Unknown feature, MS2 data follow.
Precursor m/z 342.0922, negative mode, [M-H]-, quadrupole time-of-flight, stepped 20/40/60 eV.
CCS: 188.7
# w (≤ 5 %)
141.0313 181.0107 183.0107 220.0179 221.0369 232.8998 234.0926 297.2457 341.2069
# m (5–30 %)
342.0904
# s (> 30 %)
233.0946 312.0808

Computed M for [M-H]-: 342.0922 + 1.0073 = 343.0995
Taking C17H17N3O3S from the 76 candidates at 10 ppm (+1.2 ppm error, RDBE 11).
Given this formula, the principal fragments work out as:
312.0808 C16H14N3O2S-, loss of formaldehyde (CH2O)
220.0179 C9H6N3O2S-, loss of C8H10O
Bond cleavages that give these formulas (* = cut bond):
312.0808 *C(Nc1ncnc2ccc(S(C)(=O)=O)cc12)c1ccccc1
220.0179 *Nc1ncnc2ccc(S(C)(=O)=O)cc12
The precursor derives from 2-[(6-methanesulfonylquinazolin-4-yl)amino]-2-phenylethan-1-ol (C17H17N3O3S), SMILES CS(=O)(=O)c1ccc2ncnc(NC(CO)c3ccccc3)c2c1.
